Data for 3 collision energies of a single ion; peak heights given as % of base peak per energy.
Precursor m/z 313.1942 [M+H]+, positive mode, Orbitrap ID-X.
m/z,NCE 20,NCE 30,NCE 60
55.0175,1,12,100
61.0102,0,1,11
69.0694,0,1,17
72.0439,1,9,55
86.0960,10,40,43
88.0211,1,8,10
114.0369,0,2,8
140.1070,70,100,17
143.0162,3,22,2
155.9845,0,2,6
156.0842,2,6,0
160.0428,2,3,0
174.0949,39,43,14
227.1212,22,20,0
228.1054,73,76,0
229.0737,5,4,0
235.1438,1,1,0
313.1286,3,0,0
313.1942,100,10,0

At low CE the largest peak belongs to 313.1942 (C16H29N2O2S+); by high CE, 55.0175 (C3H3O+) is largest.
1. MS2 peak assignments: 228.1054 C11H18NO2S+, 227.1212 C11H19N2OS+, 174.0949 C8H16NOS+, 143.0162 C6H7O2S+, 140.1070 C8H14NO+, 86.0960 C5H12N+, 72.0439 C3H6NO+, 69.0694 C5H9+
2. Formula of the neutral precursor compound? C16H28N2O2S
3. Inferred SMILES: O=C(CCSCCC(=O)NC1CCCC1)NC1CCCC1
4. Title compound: N-cyclopentyl-3-[3-(cyclopentylamino)-3-oxopropyl]sulfanylpropanamide
